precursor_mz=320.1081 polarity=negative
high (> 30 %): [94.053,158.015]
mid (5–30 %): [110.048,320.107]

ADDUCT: [M-H]-
CANDIDATE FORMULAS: C15H19N3O3S (+2.1 ppm), C15H19F4NS (-6.4 ppm), C17H17F2NO3 (-7.1 ppm), C8H19F3N5O3P (-7.4 ppm), C15H16FN3O4 (+9.0 ppm); 52 CHNOPSFCl formulas within 10 ppm
FORMULA: C15H19N3O3S
FRAGMENTS: 158.015 C5H6N2O2S-, 94.053 C5H6N2-
NAME: 4-[(3,5-dimethyl-1H-pyrazol-4-yl)sulfonyl]-2-phenylmorpholine
SMILES: Cc1n[nH]c(C)c1S(=O)(=O)N1CCOC(c2ccccc2)C1
INSTRUMENT: Bruker timsTOF Pro 2
COLLISION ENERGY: 40 eV
CCS: 173.8
